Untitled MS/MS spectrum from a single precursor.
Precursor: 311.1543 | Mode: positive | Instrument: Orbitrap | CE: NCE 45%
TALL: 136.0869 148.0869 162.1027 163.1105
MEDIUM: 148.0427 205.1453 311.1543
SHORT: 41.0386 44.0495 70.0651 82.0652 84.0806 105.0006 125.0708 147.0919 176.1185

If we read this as [M+H]+, the neutral should be 311.1543 - 1.0073 = 310.1470 Da.
Exam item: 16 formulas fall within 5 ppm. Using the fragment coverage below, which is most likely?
C12H16F2N8 +1.4 ppm, 99%
C14H22N4O2S +2.2 ppm, 100%
C9H17F3N8O -2.3 ppm, 44%
C19H19FN2O -3.6 ppm, 7%
C11H21ClF2N6 -4.5 ppm, 19%
The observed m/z 105.0006 matches C3H5O2S+, which is contained in C14H22N4O2S and absent from C12H16F2N8.
The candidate C14H22N4O2S wins on explained fragment intensity; error +2.2 ppm, RDBE 6.
Here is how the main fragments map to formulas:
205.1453 C11H17N4+, loss of C3H6O2S
176.1185 C10H14N3+, loss of C4H9NO2S
163.1105 C9H13N3+, loss of C5H10NO2S
162.1027 C9H12N3+, loss of C5H11NO2S
148.0869 C8H10N3+, loss of C6H13NO2S
148.0427 C5H10NO2S+, loss of C9H13N3
136.0869 C7H10N3+, loss of C7H13NO2S
Final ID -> Cc1cc(C)nc(N2CC(CN(C)S(=O)(=O)C3CC3)C2)n1 | C14H22N4O2S
